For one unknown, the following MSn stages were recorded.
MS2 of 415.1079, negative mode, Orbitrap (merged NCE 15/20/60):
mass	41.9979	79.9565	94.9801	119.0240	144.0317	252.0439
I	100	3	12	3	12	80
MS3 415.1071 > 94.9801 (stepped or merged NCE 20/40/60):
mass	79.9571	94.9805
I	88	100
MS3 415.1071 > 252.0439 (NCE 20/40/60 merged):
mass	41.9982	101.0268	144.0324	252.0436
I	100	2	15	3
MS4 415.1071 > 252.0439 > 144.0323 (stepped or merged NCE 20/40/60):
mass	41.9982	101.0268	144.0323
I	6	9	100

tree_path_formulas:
C19H19N4O5S- -(C9H9NO2)-> C10H10N3O3S- -(C2H6NO2S)-> C8H4N2O-
Ionized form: [M-H]-. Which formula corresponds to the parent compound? C19H20N4O5S. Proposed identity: 5-[4-(DIMETHYLSULFAMOYL)PHENYL]-N-[(2-METHOXYPHENYL)METHYL]-1,3,4-OXADIAZOLE-2-CARBOXAMIDE. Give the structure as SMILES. COc1ccccc1CNC(=O)c1nnc(-c2ccc(S(=O)(=O)N(C)C)cc2)o1.
